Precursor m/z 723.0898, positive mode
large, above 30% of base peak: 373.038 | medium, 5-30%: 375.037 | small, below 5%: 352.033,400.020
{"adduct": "[2M+Na]+", "neutral_mass": "350.0492", "formula": "C16H15ClN2O3S", "rdbe": "10", "instrument": "Bruker timsTOF Pro 2", "collision_energy": "stepped 20/40/60 eV", "ccs": "236.3"}
